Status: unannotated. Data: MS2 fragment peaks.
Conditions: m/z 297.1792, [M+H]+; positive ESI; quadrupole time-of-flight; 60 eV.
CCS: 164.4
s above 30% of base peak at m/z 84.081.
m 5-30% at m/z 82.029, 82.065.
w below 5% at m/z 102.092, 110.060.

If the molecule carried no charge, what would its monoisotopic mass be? 296.1712. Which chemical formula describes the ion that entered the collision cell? C13H24F3N2O2+. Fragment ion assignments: 84.081 C5H10N+, 82.065 C5H8N+, 82.029 C4H4NO+. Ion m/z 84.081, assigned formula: C5H10N+. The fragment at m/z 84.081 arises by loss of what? C8H14F3NO2. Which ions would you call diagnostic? 84.081 = tetrahydropyridinium (piperidine type). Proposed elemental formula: C13H23F3N2O2. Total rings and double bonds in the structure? 2. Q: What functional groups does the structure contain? alcohol; urea; piperidine; trifluoromethyl. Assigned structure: CC(C)(C)CC(NC(=O)N1CCCC(O)C1)C(F)(F)F.
